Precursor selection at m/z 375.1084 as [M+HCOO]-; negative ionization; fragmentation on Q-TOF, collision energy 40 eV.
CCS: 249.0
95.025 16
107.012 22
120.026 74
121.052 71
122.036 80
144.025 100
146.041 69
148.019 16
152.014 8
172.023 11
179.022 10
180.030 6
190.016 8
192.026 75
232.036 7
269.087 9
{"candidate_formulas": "C14H14F4N4O (-0.5 ppm), C8H20Cl2N8O2 (+4.8 ppm), C12H14N10S (-6.6 ppm); 67 CHNOPSFCl formulas within 10 ppm", "formula": "C14H14F4N4O", "fragments": "144.025 C9H3FN-, 122.036 C5H4N3O-, 120.026 C7H3FN-", "smiles": "Cn1cc(NC(=O)NC(CC(F)(F)F)c2ccc(F)cc2)cn1", "name": "3-(1-methyl-1H-pyrazol-4-yl)-1-[3,3,3-trifluoro-1-(4-fluorophenyl)propyl]urea"}
